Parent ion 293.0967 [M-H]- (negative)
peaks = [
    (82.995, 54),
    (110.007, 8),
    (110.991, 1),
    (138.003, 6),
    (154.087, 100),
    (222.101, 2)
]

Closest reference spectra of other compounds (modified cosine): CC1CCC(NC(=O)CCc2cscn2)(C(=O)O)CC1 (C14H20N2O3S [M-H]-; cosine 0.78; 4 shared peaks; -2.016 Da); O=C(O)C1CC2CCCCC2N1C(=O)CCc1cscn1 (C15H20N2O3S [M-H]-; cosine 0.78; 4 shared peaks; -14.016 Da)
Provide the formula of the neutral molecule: C14H18N2O3S
Major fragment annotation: 154.087 C8H12NO2-, 138.003 C6H4NOS-, 110.007 C5H4NS-, 82.995 C4H3S-
Precursor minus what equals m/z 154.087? C6H5NOS
What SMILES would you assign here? O=C(O)C1C2CCCC2CN1C(=O)CCc1cscn1
Which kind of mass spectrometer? Bruker timsTOF Pro 2
Collision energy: 60 eV
CCS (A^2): 170.1
